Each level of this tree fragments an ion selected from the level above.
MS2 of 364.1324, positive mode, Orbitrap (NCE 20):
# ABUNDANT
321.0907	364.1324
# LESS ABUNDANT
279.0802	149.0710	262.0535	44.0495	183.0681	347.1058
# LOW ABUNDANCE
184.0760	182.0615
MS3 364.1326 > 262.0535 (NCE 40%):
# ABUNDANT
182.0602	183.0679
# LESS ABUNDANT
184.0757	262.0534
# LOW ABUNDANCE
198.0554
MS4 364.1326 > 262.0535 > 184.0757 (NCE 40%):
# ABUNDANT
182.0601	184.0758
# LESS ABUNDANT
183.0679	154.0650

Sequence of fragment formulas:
C17H22N3O4S+ -(C4H10N2O)-> C13H12NO3S+ -(CH2O2S)-> C12H10NO+
1. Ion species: [M+H]+
2. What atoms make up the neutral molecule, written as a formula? C17H21N3O4S
3. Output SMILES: CC(N)CC(=O)NCc1cccnc1Oc1cccc(S(C)(=O)=O)c1
